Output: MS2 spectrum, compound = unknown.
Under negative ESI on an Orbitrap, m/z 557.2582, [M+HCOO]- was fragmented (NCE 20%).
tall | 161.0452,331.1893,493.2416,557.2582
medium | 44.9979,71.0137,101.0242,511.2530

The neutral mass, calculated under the [M+HCOO]- assumption, is 557.2582 - 44.9982 = 512.2600 Da.
Filtering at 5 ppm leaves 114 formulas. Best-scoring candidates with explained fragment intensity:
C28H34F2N4O3 +0.2 ppm, 100%
C26H36F4N4S +0.6 ppm, 100%
C30H40O5S +0.7 ppm, 100%
C23H32N10O4 -1.6 ppm, 100%
C26H40O10 -4.2 ppm, 100%
Equal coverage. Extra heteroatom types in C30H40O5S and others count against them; C26H40O10 stands (-4.2 ppm, RDBE 7).
Fragments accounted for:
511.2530 C26H39O10-, loss of formic acid from the adduct (CH2O2)
493.2416 C26H37O9-, loss of CH4O3
331.1893 C20H27O4-, loss of C7H14O8
161.0452 C6H9O5-, loss of C21H32O7
44.9979 CHO2-, loss of C26H40O10
Cleaved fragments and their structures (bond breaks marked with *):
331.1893 *C1CCC2(C)C(CC=C3C(=O)OCC3O)C(=C)CCC2C1(C)CO
161.0452 *C1OC(CO)C(O)C(O)C1O
Natural-product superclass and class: Terpenoids > Diterpenoids
These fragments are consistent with 3-O-beta-D-Glucopyranosylandrographolide, C26H40O10 (C=C1CCC2C(C)(CO)C(OC3OC(CO)C(O)C(O)C3O)CCC2(C)C1CC=C1C(=O)OCC1O).
